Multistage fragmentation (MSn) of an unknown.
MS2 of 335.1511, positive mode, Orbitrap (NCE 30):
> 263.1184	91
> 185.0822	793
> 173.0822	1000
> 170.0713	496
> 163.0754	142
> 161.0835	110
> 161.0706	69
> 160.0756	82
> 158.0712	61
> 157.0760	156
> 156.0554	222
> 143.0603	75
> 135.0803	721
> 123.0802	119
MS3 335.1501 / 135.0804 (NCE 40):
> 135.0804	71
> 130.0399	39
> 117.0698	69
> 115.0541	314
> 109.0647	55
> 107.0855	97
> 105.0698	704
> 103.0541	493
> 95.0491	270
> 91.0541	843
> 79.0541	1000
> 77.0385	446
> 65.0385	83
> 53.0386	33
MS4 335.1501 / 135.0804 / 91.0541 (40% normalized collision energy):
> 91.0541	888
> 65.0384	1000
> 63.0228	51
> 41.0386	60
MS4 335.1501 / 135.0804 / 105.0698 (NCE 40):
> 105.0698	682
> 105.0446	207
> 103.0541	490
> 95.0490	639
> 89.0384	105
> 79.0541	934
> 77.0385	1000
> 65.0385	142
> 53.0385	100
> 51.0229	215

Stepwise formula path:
C19H19N4O2+, minus C10H8N4O gives C9H11O+, minus C2H4O gives C7H7+
C19H19N4O2+, minus C10H8N4O gives C9H11O+, minus CH2O gives C8H9+
ADDUCT	[M+H]+
FORMULA	C19H18N4O2
SMILES	Cc1cc(C)cc(OCC(=O)NN=Cc2cnc3ccccc3n2)c1
NAME	2-(3,5-dimethylphenoxy)-N'-(2-quinoxalinylmethylene)acetohydrazide
